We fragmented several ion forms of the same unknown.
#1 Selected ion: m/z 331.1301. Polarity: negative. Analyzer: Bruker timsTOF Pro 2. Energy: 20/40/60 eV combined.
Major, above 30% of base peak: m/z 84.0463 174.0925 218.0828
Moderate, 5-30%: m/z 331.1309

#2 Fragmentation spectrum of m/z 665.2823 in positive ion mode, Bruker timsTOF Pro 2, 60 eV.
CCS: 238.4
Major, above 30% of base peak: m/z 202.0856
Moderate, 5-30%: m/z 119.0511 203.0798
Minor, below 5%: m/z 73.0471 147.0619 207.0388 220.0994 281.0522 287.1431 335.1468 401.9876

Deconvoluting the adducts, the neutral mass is 332.1374 from 331.1301 as [M-H]-, 332.1375 from 665.2823 as [2M+H]+.
1. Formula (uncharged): C17H20N2O5
2. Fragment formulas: from the [M-H]- precursor, 218.0828 C12H12NO3-, 174.0925 C11H12NO-, 84.0463 C4H6NO-
3. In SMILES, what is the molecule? O=C(O)C1COCCN1C(=O)c1cccc(CN2CCCC2=O)c1
